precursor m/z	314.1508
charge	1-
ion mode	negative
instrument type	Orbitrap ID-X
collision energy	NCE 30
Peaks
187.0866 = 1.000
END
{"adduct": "[M-H]-", "formula": "C17H21N3O3", "smiles": "C1CN2C(=O)CCc3cc(NC(=O)NCC4CCCO4)cc1c32"}
